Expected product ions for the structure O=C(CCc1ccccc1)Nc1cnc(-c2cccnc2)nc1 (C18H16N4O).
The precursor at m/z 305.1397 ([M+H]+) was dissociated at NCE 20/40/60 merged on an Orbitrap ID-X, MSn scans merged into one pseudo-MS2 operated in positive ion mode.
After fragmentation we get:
strong (>30%): 173.082 [C9H9N4+] 213.077 [C11H9N4O+] 305.140 [C18H17N4O+]
medium (5-30%): 42.034 [C2H4N+] 78.034 [C5H4N+] 105.045 119.060 131.060 145.063 146.071 158.071 [C9H8N3+] 171.079 172.074 [C9H8N4+] 174.066 185.082 [C10H9N4+]
weak (<5%): 51.023 79.042 [C5H5N+] 92.049 96.044 110.060
